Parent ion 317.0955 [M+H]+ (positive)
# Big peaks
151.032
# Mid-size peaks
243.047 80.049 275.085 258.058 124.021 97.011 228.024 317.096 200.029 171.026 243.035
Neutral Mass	316.0882
Formula	C16H16N2O3S
Fragments	275.085 C14H15N2O2S+, 258.058 C14H12NO2S+, 243.047 C14H11O2S+, 243.035 C13H9NO2S+, 228.024 C13H8O2S+, 151.032 C7H7N2S+, 124.021 C6H6NS+
Neutral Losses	C2H2O (ketene) to 275.085
Smiles	COc1ccc(C2CC(c3ccsc3)=NN2C(C)=O)cc1O
Instrument	Orbitrap ID-X, MSn scans merged into one pseudo-MS2
Collision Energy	stepped or merged NCE 20/30/40/60
